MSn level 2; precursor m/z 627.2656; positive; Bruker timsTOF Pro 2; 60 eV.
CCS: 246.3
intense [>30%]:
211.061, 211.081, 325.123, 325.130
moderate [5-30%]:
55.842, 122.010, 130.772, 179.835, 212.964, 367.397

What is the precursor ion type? [2M+Na]+
Which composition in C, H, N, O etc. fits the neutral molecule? C15H18N4O3
Determine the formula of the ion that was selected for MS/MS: C30H36N8NaO6+
Compound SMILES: CCC(C)(CC(=O)O)NC(=O)c1cnn(-c2ccccc2)n1
Annotated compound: 3-methyl-3-[(2-phenyl-2H-1,2,3-triazol-4-yl)formamido]pentanoic acid
